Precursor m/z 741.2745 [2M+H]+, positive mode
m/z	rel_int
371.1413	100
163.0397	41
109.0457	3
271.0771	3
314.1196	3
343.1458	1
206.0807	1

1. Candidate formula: C20H19FN2O4
2. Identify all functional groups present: amide, lactam, benzene ring, piperazine, aryl fluoride
3. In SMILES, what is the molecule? c1(C(=O)N2CCN(Cc3cccc(F)c3)C(=O)C2)cccc2c1OCCO2
4. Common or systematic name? 4-(2,3-dihydro-1,4-benzodioxine-5-carbonyl)-1-[(3-fluorophenyl)methyl]piperazin-2-one
5. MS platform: Bruker timsTOF Pro 2
6. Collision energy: stepped 20/40/60 eV
7. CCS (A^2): 256.9
